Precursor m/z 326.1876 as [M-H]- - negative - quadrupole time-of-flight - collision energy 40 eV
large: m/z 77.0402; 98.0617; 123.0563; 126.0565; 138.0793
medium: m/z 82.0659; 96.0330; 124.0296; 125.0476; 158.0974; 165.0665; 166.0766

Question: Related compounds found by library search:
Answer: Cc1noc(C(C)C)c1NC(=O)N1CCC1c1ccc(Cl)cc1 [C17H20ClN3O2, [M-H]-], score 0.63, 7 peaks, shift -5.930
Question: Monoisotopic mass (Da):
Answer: 327.1947
Question: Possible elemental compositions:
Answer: C19H25N3O2 (+0.6 ppm), C13H31Cl2N5 (-2.4 ppm), C11H30ClN7S (-7.1 ppm), C13H30ClN3O4 (+7.3 ppm); 27 CHNOPSFCl formulas within 10 ppm
Question: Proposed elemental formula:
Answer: C19H25N3O2
Question: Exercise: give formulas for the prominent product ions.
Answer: 138.0793 C7H10N2O-, 123.0563 C6H7N2O-, 98.0617 C5H8NO-, 96.0330 C4H4N2O-, 77.0402 C6H5-
Question: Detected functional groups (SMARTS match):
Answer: urea, benzene ring, piperidine
Question: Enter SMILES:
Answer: Cc1noc(C(C)C)c1NC(=O)N1CCCCC1c1ccccc1
Question: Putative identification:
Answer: N-[3-methyl-5-(propan-2-yl)-1,2-oxazol-4-yl]-2-phenylpiperidine-1-carboxamide
